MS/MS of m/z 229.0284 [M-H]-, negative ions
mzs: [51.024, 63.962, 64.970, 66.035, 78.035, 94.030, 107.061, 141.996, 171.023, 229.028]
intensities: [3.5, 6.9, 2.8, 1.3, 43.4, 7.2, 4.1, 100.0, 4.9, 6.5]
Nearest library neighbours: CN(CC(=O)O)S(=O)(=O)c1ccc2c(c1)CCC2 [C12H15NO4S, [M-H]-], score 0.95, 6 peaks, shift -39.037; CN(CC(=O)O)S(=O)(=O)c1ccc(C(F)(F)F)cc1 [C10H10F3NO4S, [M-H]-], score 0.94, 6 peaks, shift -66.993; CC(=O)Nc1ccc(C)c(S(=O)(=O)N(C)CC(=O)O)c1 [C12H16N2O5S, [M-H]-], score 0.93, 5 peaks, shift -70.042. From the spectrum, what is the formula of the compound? C8H10N2O4S. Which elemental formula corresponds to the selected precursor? C8H9N2O4S-. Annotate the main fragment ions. 141.996 C5H4NO2S-, 78.035 C5H4N-, 63.962 O2S-. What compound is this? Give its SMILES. c1ccncc1S(=O)(=O)N(C)CC(=O)O. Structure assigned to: 2-(N-methylpyridine-3-sulfonamido)acetic acid. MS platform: Orbitrap ID-X, MSn scans merged into one pseudo-MS2. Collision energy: NCE 20/30/40/60 merged.
